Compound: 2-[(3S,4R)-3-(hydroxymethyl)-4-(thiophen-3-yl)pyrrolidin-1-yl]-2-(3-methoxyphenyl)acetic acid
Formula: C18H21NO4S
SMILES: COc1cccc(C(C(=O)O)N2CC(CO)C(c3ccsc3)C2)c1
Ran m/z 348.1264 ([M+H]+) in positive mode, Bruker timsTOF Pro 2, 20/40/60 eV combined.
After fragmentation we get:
[77.0393|9 (C6H5+),94.0420|16 (C6H6O+),97.0113|4 (C5H5S+),109.0653|51 (C7H9O+),137.0603|11 (C8H9O2+),148.0764|6 (C9H10NO+),165.0552|30 (C9H9O3+),166.0629|4,182.0641|5 (C9H12NOS+),184.0796|14 (C9H14NOS+),302.1219|13 (C17H20NO2S+),348.1275|100 (C18H22NO4S+)]
